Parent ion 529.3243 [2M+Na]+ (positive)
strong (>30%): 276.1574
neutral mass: 253.1678
formula: C14H23NO3
fragments: 276.1574 C14H23NNaO3+
instrument: Bruker timsTOF Pro 2
collision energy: 40 eV
ccs: 239.7
